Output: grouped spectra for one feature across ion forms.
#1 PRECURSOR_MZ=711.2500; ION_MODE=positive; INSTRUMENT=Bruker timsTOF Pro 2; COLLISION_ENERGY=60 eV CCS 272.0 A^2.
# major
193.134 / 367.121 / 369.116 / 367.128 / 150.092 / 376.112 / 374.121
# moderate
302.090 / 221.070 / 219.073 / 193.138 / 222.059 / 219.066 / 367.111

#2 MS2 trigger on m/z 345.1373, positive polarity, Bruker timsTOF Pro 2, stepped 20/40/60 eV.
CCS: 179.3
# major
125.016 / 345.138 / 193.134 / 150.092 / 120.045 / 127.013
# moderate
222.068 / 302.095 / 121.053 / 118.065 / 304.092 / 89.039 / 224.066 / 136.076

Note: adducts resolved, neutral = 344.1304 from 711.2500 as [2M+Na]+, 344.1300 from 345.1373 as [M+H]+.
Molecular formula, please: C19H21ClN2O2. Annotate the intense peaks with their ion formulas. from the [2M+Na]+ precursor, 219.066 C10H13ClN2Na+; 193.134 C11H17N2O+; 150.092 C9H12NO+. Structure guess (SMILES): COc1ccccc1N1CCN(C(=O)Cc2ccccc2Cl)CC1.
